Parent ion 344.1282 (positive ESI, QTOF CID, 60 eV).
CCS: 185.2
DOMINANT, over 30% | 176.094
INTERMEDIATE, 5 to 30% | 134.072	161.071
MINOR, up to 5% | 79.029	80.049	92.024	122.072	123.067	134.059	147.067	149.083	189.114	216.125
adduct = [M+H]+
formula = C17H18ClN5O
smiles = CCc1cc(N2CCC(Oc3ccc(Cl)cc3)C2)n2ncnc2n1
